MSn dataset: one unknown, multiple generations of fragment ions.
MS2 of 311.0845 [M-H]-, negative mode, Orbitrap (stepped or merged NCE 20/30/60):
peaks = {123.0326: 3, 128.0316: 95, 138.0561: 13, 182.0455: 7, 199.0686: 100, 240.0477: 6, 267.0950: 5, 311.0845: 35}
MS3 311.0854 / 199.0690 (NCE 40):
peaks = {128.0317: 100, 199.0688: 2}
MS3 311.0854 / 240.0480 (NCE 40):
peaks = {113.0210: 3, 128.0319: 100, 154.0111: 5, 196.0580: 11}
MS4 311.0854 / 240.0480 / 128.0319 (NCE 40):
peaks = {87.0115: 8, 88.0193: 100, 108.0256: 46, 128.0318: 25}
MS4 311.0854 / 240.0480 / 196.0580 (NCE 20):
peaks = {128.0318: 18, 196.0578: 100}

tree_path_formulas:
C14H13F2N2O4-, minus C5H4O3 gives C9H9F2N2O-
- What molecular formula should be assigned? C14H14F2N2O4
- What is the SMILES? CN(CC(=O)Nc1cc(F)cc(F)c1)C(=O)C1CC1C(=O)O
